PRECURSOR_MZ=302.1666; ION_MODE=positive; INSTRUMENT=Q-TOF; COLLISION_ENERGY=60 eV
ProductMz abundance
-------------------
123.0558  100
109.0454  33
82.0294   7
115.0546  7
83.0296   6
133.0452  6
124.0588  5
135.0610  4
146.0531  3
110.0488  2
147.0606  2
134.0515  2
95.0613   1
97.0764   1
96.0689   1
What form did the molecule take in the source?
[M+H]+
What's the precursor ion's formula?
C17H21FN3O+
Fragmentation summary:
133.0452 C9H6F+; 123.0558 C6H7N2O+; 115.0546 C9H7+; 109.0454 C7H6F+; 82.0294 C4H4NO+
Peaks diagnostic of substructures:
109.0454 = fluorobenzyl
Formula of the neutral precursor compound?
C17H20FN3O
Connectivity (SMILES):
c1nn(C)c(C)c1C(=O)N1CCCC1Cc1cccc(F)c1
Common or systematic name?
4-{2-[(3-fluorophenyl)methyl]pyrrolidine-1-carbonyl}-1,5-dimethyl-1H-pyrazole
